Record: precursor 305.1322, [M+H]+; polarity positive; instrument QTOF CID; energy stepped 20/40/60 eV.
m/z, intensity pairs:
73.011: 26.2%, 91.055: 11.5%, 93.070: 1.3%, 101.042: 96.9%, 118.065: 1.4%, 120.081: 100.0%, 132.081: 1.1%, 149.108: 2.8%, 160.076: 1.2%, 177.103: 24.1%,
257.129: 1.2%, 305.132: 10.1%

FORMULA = C16H20N2O2S
SMILES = CSC1(C(=O)N2CC(=O)N(C)c3ccccc3C2)CCC1
